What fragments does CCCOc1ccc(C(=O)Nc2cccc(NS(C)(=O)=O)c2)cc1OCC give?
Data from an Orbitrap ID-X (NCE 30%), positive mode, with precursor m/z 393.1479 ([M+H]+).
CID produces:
111.044 27
134.047 2
137.023 2
139.075 19
165.055 54
179.070 2
181.122 2
187.054 4
207.102 100
351.101 3
393.147 3
